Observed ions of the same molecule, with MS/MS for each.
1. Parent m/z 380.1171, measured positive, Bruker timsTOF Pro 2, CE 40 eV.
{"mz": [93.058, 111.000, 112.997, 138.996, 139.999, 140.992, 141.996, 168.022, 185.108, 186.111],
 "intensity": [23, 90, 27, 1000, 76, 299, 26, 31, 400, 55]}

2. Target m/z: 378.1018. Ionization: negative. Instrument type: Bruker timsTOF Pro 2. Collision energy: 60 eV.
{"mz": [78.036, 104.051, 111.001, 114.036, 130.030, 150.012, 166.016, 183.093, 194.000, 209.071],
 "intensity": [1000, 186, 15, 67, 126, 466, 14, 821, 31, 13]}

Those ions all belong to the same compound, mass 379.1098 from 380.1171 as [M+H]+, 379.1091 from 378.1018 as [M-H]-.
FORMULA	C21H18ClN3O2
FRAGMENTS	from the [M+H]+ precursor, 185.108 C12H13N2+; 168.022 C8H7ClNO+; 138.996 C7H4ClO+; 111.000 C6H4Cl+
SMILES	O=C(CNC(=O)c1cccc(Cl)c1)Nc1ccc(Cc2ccncc2)cc1
